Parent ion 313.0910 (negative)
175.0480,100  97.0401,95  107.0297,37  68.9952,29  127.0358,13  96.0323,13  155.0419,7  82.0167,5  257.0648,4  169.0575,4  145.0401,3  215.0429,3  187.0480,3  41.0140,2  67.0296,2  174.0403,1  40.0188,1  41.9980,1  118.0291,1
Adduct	[M-H]-
Candidate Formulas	C11H18N6OS2 (-0.2 ppm), C18H16ClFN2 (-1.0 ppm), C13H13F3N4O2 (-2.5 ppm); 26 CHNOPSFCl formulas within 5 ppm
Formula	C13H13F3N4O2
Smiles	o1nc(NC(=O)Cn2nc(C(F)(F)F)cc2C2CC2)cc1C
Instrument	Orbitrap ID-X
Collision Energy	NCE 60
